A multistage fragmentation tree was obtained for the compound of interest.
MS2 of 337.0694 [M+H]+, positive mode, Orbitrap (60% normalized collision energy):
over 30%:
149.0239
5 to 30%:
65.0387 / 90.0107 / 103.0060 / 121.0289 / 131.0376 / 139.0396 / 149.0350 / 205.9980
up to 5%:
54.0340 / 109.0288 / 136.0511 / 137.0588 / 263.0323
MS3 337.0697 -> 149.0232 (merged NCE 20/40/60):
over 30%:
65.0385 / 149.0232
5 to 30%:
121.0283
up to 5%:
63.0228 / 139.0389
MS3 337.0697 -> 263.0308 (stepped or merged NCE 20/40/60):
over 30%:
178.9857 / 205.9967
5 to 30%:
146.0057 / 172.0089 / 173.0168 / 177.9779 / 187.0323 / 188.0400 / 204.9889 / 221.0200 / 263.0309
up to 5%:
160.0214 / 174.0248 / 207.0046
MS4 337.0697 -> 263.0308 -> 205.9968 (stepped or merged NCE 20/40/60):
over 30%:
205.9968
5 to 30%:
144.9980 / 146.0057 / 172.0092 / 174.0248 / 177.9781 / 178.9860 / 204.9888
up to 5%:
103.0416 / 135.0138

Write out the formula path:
C14H14ClN4O4+ -(C6H9ClN4O)-> C8H5O3+
Formula:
C14H13ClN4O4
Please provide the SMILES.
Cc1nn(C)c(C(=O)NNC(=O)c2ccc3c(c2)OCO3)c1Cl
Can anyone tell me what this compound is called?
N'-(1,3-benzodioxol-5-ylcarbonyl)-4-chloro-1,3-dimethyl-1H-pyrazole-5-carbohydrazide
